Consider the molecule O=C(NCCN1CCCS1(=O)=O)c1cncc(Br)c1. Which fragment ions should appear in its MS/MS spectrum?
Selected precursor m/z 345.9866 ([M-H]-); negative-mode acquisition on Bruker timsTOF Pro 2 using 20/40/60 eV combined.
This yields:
MZ=64.9707 | ab=0.034
MZ=78.9194 | ab=0.160
MZ=91.9814 | ab=0.253
MZ=120.0121 | ab=1.000
MZ=155.9443 | ab=0.021
MZ=224.9661 | ab=0.023
MZ=345.9872 | ab=0.810
CCS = 167.6
